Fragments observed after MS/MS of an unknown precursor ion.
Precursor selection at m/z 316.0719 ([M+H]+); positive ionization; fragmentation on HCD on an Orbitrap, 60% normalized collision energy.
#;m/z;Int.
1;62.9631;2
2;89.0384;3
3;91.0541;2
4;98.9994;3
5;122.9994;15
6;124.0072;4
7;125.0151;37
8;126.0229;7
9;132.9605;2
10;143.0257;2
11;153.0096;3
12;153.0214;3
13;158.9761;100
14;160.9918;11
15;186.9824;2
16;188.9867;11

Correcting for [M+H]+, the parent compound comes out at 316.0719 - 1.0073 = 315.0646 Da.
Only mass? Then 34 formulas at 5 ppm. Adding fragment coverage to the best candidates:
C11H14F4NO3P -0.4 ppm, 45%
C11H15ClN5O2P -1.8 ppm, 100%
C12H15Cl2N5O -2.4 ppm, 100%
C7H12ClF2N7O3 -3.8 ppm, 41%
Coverage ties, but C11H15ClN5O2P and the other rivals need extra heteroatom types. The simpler C12H15Cl2N5O is right (-2.4 ppm; RDBE 7).
Identify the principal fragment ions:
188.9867 C8H7Cl2O+, loss of C4H9N5
160.9918 C7H7Cl2+, loss of C5H9N5O
158.9761 C7H5Cl2+, loss of C5H11N5O
126.0229 C7H7Cl+, loss of C5H9ClN5O
125.0151 C7H6Cl+, loss of C5H10ClN5O; chlorobenzyl
124.0072 C7H5Cl+, loss of C5H11ClN5O
122.9994 C7H4Cl+, loss of C5H12ClN5O
Spectrum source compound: Clc1cc(Cl)cc(CNc2nnn(CCC)n2)c1OC, C12H15Cl2N5O.
